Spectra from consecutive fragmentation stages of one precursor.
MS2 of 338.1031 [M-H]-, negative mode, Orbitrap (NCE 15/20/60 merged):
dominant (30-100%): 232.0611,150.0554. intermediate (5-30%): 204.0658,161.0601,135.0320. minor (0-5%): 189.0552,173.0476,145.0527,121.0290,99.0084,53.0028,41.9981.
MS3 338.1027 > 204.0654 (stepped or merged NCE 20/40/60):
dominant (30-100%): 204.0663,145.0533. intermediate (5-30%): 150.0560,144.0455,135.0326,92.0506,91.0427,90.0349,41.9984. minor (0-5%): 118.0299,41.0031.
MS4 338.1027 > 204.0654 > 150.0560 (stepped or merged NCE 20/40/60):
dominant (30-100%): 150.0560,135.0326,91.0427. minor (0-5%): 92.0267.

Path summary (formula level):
C19H16NO5- -(C8H6O2)-> C11H10NO3- -(C3H2O)-> C8H8NO2-
Give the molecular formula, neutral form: C19H17NO5
Canonical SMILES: COC(=O)c1ccc(NC(=O)C2CC(=O)OC2c2ccccc2)cc1
Q: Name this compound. methyl 4-[(5-oxo-2-phenyloxolane-3-carbonyl)amino]benzoate
